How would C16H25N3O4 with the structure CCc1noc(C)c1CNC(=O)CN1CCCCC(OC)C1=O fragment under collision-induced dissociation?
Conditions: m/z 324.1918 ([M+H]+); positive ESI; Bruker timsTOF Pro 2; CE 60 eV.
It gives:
intense [>30%] at m/z 121.077	98.097	94.066	96.081	105.045	106.053.
moderate [5-30%] at m/z 128.108	80.049.
CCS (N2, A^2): 177.7
